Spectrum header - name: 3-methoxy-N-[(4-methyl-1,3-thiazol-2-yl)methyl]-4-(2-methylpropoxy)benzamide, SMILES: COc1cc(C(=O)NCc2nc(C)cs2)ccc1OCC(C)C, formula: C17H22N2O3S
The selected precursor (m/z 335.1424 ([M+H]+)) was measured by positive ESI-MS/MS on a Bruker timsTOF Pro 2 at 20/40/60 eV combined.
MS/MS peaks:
77.0387 = 5 C6H5+ | 108.0210 = 10 | 123.0445 = 22 C7H7O2+ | 151.0397 = 100 C8H7O3+ | 207.1024 = 60 C12H15O3+ | 335.1427 = 5 C17H23N2O3S+
CCS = 189.3
